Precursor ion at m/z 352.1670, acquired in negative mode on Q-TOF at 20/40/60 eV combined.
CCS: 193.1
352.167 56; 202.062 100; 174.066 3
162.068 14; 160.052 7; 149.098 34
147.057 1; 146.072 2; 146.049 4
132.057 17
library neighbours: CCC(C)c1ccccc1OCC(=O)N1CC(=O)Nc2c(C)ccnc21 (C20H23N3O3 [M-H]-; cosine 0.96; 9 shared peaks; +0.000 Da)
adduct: [M-H]-
candidate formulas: C20H23N3O3 (+0.9 ppm), C14H29Cl2N5O (-1.8 ppm), C18H28NO4P (-3.7 ppm); 47 CHNOPSFCl formulas within 10 ppm
formula: C20H23N3O3
precursor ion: C20H22N3O3-
groups: amide, lactam, benzene ring, pyridine
name: 4-[2-(2-tert-butylphenoxy)acetyl]-8-methyl-1H,2H,3H,4H-pyrido[2,3-b]pyrazin-2-one
smiles: N1C(=O)CN(C(=O)COc2ccccc2C(C)(C)C)c2nccc(C)c21
